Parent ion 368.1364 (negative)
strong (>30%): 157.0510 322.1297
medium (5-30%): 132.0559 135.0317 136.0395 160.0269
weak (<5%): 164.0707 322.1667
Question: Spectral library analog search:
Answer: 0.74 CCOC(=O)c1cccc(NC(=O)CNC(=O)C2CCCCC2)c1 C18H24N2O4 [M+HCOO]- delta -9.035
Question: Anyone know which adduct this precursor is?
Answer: [M+HCOO]-
Question: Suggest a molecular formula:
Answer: C17H17N5O2
Question: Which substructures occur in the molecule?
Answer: phenol; guanidine; benzene ring; imidazole
Question: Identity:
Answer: 4-(2-amino-1,4-dihydro[1,3,5]triazino[1,2-a]benzimidazol-4-yl)-2-ethoxyphenol
Question: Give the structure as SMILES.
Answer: CCOc1cc(C2N=C(N)Nc3nc4ccccc4n32)ccc1O
Question: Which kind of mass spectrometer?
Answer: Orbitrap ID-X
Question: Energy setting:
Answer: NCE 15/20/60 merged
